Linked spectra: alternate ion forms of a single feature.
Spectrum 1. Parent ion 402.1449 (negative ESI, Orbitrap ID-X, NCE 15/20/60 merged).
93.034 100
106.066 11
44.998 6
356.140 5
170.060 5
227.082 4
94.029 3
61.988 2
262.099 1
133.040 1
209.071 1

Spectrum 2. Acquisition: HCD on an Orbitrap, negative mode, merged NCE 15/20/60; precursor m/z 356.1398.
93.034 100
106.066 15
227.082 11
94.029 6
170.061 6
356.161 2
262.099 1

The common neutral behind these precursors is 357.1467 from 402.1449 as [M+HCOO]-; 357.1471 from 356.1398 as [M-H]-.
formula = C22H19N3O2
fragments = from the [M+HCOO]- precursor, 356.140 C22H18N3O2-, 227.082 C13H11N2O2-, 170.060 C11H8NO-, 94.029 C5H4NO-, 93.034 C6H5O-
smiles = CN(Cc1cc2ccccc2[nH]1)C(=O)c1cnccc1Oc1ccccc1
